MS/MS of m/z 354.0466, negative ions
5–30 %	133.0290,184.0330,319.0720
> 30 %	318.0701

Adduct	[M+Cl]-
Candidate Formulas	C17H15ClFNO2 (-1.1 ppm), C10H20ClFNO5P (+6.4 ppm), C9H20Cl2FN5S (-8.9 ppm); 68 CHNOPSFCl formulas within 10 ppm
Formula	C17H15ClFNO2
Precursor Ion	C17H15Cl2FNO2-
Fragments	318.0701 C17H14ClFNO2-, 184.0330 C9H8ClFN-, 133.0290 C8H5O2-
Name	N-[(1R,2S)-2-(4-chloro-3-fluorophenyl)cyclopropyl]-2-(2-hydroxyphenyl)acetamide
Smiles	O=C(Cc1ccccc1O)NC1CC1c1ccc(Cl)c(F)c1
Instrument	Bruker timsTOF Pro 2
Collision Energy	20 eV
Ccs	254.0
